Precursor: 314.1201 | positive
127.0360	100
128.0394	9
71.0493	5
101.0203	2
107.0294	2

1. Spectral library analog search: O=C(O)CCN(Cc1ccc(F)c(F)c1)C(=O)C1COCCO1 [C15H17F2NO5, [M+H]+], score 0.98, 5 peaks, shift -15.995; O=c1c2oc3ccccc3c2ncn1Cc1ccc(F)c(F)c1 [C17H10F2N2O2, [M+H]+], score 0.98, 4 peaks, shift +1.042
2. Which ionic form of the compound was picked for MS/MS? [M+H]+
3. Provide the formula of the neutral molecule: C15H17F2NO4
4. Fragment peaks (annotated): 127.0360 C7H5F2+; 71.0493 C4H7O+
5. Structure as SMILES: O=C(O)CCN(Cc1ccc(F)c(F)c1)C(=O)C1CCCO1
6. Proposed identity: 3-{N-[(3,4-difluorophenyl)methyl]-1-(oxolan-2-yl)formamido}propanoic acid
7. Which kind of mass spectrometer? Bruker timsTOF Pro 2
8. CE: 40 eV
9. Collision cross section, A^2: 167.6
